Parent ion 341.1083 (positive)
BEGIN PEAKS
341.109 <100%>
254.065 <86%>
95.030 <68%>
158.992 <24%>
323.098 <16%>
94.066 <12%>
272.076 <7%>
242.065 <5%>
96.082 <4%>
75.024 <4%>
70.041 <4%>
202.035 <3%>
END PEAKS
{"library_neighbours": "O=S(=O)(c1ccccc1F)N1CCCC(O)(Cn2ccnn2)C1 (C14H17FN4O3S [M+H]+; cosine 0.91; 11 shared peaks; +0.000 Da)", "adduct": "[M+H]+", "neutral_mass": "340.1005", "candidate_formulas": "C12H11F3N8O (+0.7 ppm), C14H17FN4O3S (+1.4 ppm), C14H14F2N4O4 (+8.0 ppm), C14H22F2O3S2 (+9.4 ppm), C12H25N2O3PS2 (-10.0 ppm); 91 CHNOPSFCl formulas within 10 ppm", "formula": "C14H17FN4O3S", "fragments": "254.065 C12H13FNO2S+; 158.992 C6H4FO2S+; 95.030 C6H4F+", "groups": "alcohol; sulfonamide; benzene ring; piperidine; aryl fluoride", "smiles": "O=S(=O)(c1cccc(F)c1)N1CCCC(O)(Cn2ccnn2)C1", "name": "1-(3-fluorobenzenesulfonyl)-3-[(1H-1,2,3-triazol-1-yl)methyl]piperidin-3-ol", "instrument": "Bruker timsTOF Pro 2", "collision_energy": "stepped 20/40/60 eV", "ccs": "175.1"}
